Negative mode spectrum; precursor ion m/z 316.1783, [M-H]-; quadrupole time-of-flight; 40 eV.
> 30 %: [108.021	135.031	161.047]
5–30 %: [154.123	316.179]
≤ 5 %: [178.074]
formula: C16H23N5O2
smiles: [nH]1ccn2c(C(C)NC(=O)C(C)CC3CCCC3)nnc2c1=O
